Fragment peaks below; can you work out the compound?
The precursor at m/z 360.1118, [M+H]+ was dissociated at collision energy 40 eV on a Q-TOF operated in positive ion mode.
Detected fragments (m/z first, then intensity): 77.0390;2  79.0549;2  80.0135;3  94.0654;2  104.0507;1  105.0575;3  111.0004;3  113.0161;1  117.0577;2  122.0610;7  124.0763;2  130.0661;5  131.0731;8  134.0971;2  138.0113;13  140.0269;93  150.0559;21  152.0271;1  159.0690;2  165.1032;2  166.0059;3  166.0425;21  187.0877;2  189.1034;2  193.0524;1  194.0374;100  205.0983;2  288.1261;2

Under [M+H]+, neutral M equals 360.1118 - 1.0073 = 359.1045 Da.
Elemental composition C18H18ClN3O3 (+2.4 ppm, RDBE 11), picked from 92 formulas within 10 ppm.
Observed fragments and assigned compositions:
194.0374 C10H9ClNO+, loss of C8H10N2O2
166.0425 C9H9ClN+, loss of C9H10N2O3
150.0559 C8H8NO2+, loss of C10H11ClN2O
140.0269 C7H7ClN+, loss of C11H12N2O3
138.0113 C7H5ClN+, loss of C11H14N2O3
131.0731 C9H9N+, loss of C9H10ClN2O3
130.0661 C9H8N+, loss of C9H11ClN2O3
122.0610 C7H8NO+, loss of C11H11ClN2O2
80.0135 C4H2NO+, loss of C14H17ClN2O2
Output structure O=C1C(NC(=O)c2onc3c2CCCC3)CCN1c1ccc(Cl)cc1, formula C18H18ClN3O3.
